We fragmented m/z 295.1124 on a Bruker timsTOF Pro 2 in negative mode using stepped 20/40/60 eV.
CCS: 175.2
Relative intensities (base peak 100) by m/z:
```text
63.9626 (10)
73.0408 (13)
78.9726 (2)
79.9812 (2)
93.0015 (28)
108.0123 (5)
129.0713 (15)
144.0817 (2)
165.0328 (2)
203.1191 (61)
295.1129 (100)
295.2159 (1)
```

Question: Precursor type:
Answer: [M-H]-
Question: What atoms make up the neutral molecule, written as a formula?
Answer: C14H20N2O3S
Question: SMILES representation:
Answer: CCS(=O)(=O)NCC(=O)NC1CCc2c(C)cccc21
Question: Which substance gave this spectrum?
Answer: 2-ethanesulfonamido-N-(4-methyl-2,3-dihydro-1H-inden-1-yl)acetamide
